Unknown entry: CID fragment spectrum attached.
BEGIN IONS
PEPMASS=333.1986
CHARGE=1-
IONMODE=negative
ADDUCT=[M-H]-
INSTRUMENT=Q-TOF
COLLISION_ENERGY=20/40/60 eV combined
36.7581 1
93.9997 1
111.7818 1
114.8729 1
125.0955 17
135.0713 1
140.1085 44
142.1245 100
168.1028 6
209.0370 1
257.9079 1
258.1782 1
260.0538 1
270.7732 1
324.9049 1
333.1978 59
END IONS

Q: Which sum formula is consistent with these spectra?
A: C19H27FN2O2
Q: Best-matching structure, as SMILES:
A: O=C(NCCC1CCCCC1O)NC1CC(c2ccccc2F)C1
